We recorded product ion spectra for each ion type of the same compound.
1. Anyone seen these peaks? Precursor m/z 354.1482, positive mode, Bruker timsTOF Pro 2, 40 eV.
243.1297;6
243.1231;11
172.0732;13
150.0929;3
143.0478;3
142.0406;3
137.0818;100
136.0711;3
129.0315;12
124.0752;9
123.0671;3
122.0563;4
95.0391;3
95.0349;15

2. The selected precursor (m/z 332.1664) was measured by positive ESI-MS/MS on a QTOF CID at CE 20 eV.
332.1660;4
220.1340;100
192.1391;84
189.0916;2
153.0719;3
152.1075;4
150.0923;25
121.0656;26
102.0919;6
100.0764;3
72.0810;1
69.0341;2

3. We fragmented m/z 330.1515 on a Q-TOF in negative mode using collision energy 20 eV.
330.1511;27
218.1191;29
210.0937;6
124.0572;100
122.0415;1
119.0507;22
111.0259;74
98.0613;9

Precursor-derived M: 331.1590 from 354.1482 as [M+Na]+; 331.1591 from 332.1664 as [M+H]+; 331.1588 from 330.1515 as [M-H]-.
- MolecularFormula: C19H22FNO3
- Note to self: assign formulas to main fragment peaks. from the [M+Na]+ precursor, 243.1231 C13H18NNaO2+; 172.0732 C9H11NNaO+; 137.0818 C6H12NNaO+; 129.0315 C7H6NaO+; 95.0349 C3H6NNaO+
- Structure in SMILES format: CN(CCc1ccccc1O)C(=O)C(C)(C)Oc1ccc(F)cc1
